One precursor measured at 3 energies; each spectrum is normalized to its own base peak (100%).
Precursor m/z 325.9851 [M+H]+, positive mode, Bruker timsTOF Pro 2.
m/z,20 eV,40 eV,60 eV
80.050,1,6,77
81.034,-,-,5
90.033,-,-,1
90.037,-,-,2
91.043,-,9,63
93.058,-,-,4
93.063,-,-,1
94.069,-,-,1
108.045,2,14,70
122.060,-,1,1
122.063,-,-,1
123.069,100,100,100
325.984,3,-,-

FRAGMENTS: 123.069 C7H9NO+; 108.045 C6H6NO+; 91.043 C6H5N+; 80.050 C5H6N+
FORMULA: C13H12BrNO2S
NAME: 2-[(3-bromobenzenesulfinyl)methyl]-6-methoxypyridine
SMILES: COc1cccc(CS(=O)c2cccc(Br)c2)n1
